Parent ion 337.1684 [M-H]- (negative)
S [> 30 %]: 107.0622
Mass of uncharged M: 338.1743. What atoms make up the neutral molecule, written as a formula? C19H22N4O2. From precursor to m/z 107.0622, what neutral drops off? C13H14N2O2. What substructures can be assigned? lactam; urea; benzene ring; pyridine. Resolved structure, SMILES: Cc1cc(NC(=O)NCC2CC(=O)N(Cc3ccccc3)C2)ccn1. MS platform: Bruker timsTOF Pro 2. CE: stepped 20/40/60 eV. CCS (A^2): 186.1.
